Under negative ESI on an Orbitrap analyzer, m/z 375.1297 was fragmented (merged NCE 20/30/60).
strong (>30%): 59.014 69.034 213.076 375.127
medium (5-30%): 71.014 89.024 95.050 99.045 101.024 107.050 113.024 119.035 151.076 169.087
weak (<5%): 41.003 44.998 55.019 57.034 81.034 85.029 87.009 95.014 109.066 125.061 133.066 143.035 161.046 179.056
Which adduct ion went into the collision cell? [M-H]-
Which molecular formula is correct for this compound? C16H24O10
What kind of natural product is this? Terpenoids > Monoterpenoids
What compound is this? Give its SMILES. C(=O)(O)C1=COC(OC2OC(CO)C(O)C(O)C2O)C2C1CC(O)C2C
Best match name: Loganic acid
